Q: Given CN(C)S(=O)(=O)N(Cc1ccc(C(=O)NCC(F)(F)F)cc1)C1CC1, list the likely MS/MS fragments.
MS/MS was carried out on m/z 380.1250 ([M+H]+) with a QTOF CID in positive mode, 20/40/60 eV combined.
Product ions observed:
90.047; 0.08 | 107.049; 0.04 | 118.042; 0.08 | 119.073; 0.06 | 168.062; 0.06
188.069; 0.61 | 216.064; 1.00 | 271.106; 0.03 | 380.126; 0.06
